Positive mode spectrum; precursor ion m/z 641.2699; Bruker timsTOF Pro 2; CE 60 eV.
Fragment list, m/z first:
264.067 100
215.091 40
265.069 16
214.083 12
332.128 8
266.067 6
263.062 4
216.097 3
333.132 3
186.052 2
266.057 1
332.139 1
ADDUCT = [2M+Na]+
FORMULA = C16H23NO3S
SMILES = CCOc1cccc(CNC(=O)CS(=O)C2CCCC2)c1
